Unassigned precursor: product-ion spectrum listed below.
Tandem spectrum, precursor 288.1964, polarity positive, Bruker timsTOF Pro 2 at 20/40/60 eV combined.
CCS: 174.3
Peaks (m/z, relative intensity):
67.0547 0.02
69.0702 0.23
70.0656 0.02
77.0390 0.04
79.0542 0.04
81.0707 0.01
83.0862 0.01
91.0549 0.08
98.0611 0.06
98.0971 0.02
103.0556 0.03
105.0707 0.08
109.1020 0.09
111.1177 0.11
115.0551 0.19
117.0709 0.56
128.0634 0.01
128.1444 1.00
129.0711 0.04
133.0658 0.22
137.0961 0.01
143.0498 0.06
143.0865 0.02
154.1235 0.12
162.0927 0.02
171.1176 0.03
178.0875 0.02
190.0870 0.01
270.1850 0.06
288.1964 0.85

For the [M+H-H2O]+ case the neutral comes to 288.1964 + 17.0033 = 305.1997 Da.
My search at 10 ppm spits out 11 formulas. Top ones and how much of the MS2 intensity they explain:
C11H27N7OS -0.3 ppm, 56%
C18H27NO3 +1.9 ppm, 98%
C13H28ClN5O +4.8 ppm, 57%
C12H28N5O2P +5.3 ppm, 64%
C11H24FN7O2 +7.0 ppm, 65%
The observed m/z 178.0875 matches C10H12NO2+, which is contained in C18H27NO3 and absent from C11H24FN7O2.
The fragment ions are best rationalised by C18H27NO3 (delta +1.9 ppm, RDBE 6).
Formulas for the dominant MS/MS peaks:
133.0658 C9H9O+, loss of C9H17NO
128.1444 C8H18N+, loss of C10H8O2
117.0709 C9H9+, loss of C9H17NO2
115.0551 C9H7+, loss of C9H19NO2
69.0702 C5H9+, loss of C13H17NO2
Hence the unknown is CC(C)CCC(C)(O)CNC(=O)C1(O)Cc2ccccc2C1, corresponding to C18H27NO3.
